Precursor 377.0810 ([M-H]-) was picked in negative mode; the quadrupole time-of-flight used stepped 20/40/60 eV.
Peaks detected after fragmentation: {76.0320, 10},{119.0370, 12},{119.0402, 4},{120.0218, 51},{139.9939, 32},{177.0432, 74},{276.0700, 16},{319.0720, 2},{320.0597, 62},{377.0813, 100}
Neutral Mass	378.0886
Precursor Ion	C17H17N2O6S-
Formula	C17H18N2O6S
Rdbe	10
Smiles	COc1ccccc1N(C)S(=O)(=O)c1ccc(C(=O)OCC(N)=O)cc1
Name	carbamoylmethyl 4-[(2-methoxyphenyl)(methyl)sulfamoyl]benzoate
